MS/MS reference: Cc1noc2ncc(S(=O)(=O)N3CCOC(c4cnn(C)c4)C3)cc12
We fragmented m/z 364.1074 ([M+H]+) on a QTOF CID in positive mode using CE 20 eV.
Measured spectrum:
83.0607 4.8 C4H7N2+
109.0765 2.1 C6H9N2+
125.0715 4.1 C6H9N2O+
136.0874 3.6 C7H10N3+
164.0821 4.1 C8H10N3O+
166.0988 4.1 C8H12N3O+
167.1058 60.2
240.0448 10.2 C9H10N3O3S+
282.0554 6.5 C11H12N3O4S+
364.1084 100.0 C15H18N5O4S+
Collision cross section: 187.9
